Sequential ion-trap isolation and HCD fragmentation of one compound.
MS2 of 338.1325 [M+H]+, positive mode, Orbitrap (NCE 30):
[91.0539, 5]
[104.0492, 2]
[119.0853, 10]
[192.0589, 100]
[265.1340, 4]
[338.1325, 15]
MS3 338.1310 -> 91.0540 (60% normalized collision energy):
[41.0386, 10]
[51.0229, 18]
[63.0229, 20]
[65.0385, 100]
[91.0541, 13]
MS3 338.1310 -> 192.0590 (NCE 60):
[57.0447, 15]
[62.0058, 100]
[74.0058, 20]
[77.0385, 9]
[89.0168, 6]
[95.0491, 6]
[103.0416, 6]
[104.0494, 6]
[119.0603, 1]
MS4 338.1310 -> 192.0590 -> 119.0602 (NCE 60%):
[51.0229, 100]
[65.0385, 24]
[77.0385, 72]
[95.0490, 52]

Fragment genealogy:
C19H20N3OS+ -(C12H13N3OS)-> C7H7+
C19H20N3OS+ -(C10H10O)-> C9H10N3S+
Question: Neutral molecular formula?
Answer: C19H19N3OS
Question: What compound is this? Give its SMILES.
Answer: CCC(C(=O)N(C)c1nnc(-c2ccccc2)s1)c1ccccc1
